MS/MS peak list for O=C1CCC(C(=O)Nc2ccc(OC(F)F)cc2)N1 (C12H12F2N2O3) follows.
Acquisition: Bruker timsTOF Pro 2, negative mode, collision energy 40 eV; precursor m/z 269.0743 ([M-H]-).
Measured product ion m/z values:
82.0293 3 C4H4NO-
90.0346 10 C6H4N-
107.0375 100 C6H5NO-
110.0417 5
118.0300 36 C7H4NO-
134.0247 13 C7H4NO2-
138.0361 55 C7H5FNO-
158.0422 69 C7H6F2NO-
213.0510 3
269.0733 3 C12H11F2N2O3-
